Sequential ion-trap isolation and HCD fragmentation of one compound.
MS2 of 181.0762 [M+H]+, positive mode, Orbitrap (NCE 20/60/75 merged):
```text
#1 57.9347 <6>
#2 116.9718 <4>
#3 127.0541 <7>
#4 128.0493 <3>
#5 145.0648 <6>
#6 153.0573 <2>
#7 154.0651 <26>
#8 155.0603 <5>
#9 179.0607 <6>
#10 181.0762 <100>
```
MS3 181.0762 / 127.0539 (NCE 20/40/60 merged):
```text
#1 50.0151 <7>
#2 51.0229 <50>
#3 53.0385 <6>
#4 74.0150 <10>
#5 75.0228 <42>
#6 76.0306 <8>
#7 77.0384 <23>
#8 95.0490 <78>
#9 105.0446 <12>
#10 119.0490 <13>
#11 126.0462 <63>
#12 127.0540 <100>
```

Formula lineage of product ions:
C12H9N2+, minus C2H2N2 gives C10H7+
formula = C12H8N2
class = Organoheterocyclic compounds / Phenanthrolines
smiles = c1cnc2c(c1)ccc1cccnc12
name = 1,10-phenanthroline
